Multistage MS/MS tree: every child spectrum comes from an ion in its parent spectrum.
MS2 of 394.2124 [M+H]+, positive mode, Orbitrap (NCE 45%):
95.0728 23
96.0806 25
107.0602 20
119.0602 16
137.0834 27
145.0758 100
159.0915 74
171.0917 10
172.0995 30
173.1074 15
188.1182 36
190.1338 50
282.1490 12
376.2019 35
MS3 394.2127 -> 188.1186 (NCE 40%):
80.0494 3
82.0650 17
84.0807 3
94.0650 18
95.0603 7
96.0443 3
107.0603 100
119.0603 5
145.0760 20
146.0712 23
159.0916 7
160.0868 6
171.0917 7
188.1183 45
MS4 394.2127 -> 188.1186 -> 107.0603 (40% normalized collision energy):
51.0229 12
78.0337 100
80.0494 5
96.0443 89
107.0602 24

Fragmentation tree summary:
C23H28N3O3+ -(C12H14O3)-> C11H14N3+ -(C5H7N)-> C6H7N2+
FORMULA: C23H27N3O3
SMILES: CC1(C)Cc2cccc(OCC(=O)N3CCC4CN(c5ccccn5)CC43)c2O1
